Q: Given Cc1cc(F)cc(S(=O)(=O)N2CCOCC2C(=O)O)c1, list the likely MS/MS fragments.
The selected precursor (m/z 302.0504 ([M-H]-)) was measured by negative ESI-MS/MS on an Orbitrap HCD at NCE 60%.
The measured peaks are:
125.0403:100 / 109.0454:88 / 173.0071:12 / 123.0610:12 / 63.9619:12 / 89.0391:11 / 64.9697:10 / 189.0020:7 / 105.0341:3
